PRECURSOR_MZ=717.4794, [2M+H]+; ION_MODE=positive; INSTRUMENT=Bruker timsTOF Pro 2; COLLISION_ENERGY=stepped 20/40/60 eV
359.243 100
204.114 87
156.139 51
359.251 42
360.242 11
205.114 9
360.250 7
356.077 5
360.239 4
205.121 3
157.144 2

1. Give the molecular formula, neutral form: C20H30N4O2
2. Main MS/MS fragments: 359.243 C20H31N4O2+, 204.114 C11H14N3O+, 156.139 C9H18NO+
3. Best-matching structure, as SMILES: O(C)CC1(C2CCC2)CN(C(=O)NC2CCN(c3ccccn3)CC2)C1
